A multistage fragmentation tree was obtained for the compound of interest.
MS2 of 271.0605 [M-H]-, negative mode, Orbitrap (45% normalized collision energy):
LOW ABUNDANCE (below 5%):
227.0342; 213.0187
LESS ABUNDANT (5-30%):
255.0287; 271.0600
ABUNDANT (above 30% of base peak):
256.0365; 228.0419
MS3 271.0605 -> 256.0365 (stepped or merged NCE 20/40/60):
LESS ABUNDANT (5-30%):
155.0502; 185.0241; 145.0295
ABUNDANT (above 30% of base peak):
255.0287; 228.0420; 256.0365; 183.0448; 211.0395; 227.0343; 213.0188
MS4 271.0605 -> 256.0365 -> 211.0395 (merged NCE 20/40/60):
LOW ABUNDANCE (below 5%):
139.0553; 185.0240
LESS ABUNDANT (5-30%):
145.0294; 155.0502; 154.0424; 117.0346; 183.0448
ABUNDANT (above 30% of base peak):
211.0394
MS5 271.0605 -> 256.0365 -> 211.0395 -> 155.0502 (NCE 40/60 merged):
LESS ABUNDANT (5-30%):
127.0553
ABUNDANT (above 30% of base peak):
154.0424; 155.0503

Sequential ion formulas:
C15H11O5- -(CH3)-> C14H8O5- -(CHO2)-> C13H7O3- -(C2O2)-> C11H7O-
{"formula": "C15H12O5", "np_class": "Shikimates and Phenylpropanoids; Coumarins", "smiles": "COc1cc(O)c2c(=O)oc3cc(O)cc(C)c3c2c1", "name": "Alternariol monomethyl ether"}
